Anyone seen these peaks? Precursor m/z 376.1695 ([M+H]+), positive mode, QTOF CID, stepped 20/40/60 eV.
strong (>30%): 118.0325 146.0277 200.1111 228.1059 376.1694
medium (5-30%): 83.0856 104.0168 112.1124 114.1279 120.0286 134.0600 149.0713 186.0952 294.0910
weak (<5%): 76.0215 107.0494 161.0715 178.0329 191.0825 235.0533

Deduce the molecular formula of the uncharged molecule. C19H25N3O3S
Please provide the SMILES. COc1cccc(-c2noc(CSCC(=O)N(C)C3CCCCC3)n2)c1
